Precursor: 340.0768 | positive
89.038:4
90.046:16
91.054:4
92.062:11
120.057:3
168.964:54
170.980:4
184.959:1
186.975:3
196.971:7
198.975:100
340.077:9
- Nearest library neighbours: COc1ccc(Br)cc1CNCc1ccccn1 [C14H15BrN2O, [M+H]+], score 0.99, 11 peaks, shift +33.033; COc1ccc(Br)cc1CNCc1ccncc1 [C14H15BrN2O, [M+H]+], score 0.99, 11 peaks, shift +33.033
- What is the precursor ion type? [M+H]+
- What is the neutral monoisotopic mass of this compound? 339.0695
- Top-ranked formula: C13H18BrN5O
- From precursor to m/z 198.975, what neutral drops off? C5H11N5
- Diagnostic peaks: 91.054 = benzyl/tropylium
- Functional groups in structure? methoxy, benzene ring, aryl bromide
- Top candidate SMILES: CCCCn1nnc(NCc2cc(Br)ccc2OC)n1
- Name: N-(5-bromo-2-methoxybenzyl)-2-butyl-2H-tetrazol-5-amine
- MS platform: Orbitrap ID-X
- CE: stepped or merged NCE 15/20/60
